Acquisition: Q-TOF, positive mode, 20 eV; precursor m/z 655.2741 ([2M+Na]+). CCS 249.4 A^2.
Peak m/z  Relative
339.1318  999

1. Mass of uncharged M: 316.1423
2. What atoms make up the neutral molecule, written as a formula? C17H20N2O4
3. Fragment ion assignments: 339.1318 C17H20N2NaO4+
